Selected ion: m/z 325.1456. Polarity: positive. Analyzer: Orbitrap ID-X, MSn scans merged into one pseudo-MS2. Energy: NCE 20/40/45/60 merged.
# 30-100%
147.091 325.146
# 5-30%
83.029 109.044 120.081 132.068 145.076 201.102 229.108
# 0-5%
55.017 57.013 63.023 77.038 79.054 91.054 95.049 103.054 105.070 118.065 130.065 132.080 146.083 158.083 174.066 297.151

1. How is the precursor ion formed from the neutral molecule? [M+H]+
2. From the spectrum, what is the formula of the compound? C18H17FN4O
3. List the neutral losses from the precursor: CO (carbon monoxide) to 297.151
4. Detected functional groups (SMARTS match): aniline nitrogen, benzene ring, aryl fluoride
5. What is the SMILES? c1(Nc2cccc(C)c2C)nc(=O)c(Cc2ccc(F)cc2)n[nH]1
